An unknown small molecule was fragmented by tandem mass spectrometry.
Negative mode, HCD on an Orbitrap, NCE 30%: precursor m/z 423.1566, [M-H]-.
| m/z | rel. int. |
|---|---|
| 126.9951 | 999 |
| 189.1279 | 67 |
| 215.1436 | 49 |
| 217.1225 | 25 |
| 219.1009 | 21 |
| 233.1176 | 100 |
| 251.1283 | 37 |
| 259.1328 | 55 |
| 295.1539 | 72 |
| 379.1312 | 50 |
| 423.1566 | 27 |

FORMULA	C22H29ClO6
CLASS	Eicosanoids
NAME	cloprostenol
SMILES	O=C(O)CCCC=CCC1C(O)CC(O)C1C=CC(O)COc1cccc(Cl)c1
